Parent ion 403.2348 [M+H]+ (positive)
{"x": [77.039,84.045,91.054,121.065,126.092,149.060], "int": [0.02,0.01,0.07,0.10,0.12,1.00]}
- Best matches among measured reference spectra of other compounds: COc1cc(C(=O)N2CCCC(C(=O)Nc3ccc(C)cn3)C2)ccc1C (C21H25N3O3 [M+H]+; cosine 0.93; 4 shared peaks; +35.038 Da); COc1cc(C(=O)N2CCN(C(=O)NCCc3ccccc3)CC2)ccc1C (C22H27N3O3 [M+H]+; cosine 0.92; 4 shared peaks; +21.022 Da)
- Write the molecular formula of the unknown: C21H30N4O4
- Top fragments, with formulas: 149.060 C9H9O2+; 126.092 C7H12NO+; 121.065 C8H9O+
- Does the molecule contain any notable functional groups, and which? amide; lactam; methoxy; urea; benzene ring; piperazine
- Structure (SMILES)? C1CN(C(=O)c2ccc(C)c(OC)c2)CCN1C(=O)NC1CC(=O)N(CCC)C1
- What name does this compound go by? 4-(3-methoxy-4-methylbenzoyl)-N-(5-oxo-1-propylpyrrolidin-3-yl)piperazine-1-carboxamide
- Instrument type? Bruker timsTOF Pro 2
- CE: 40 eV
- Collision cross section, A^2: 191.9
